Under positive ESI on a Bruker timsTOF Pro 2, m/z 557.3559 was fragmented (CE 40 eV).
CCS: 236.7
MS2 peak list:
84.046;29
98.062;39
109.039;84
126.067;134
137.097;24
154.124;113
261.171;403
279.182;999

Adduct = [2M+H]+
Formula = C14H22N4O2
Fragments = 279.182 C14H23N4O2+; 261.171 C14H21N4O+; 154.124 C9H16NO+; 126.067 C5H8N3O+; 109.039 C5H5N2O+
Groups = amide; lactam; pyrazole
Smiles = CC(C)(C)C1NC(=O)CCC1NC(=O)c1n[nH]cc1C
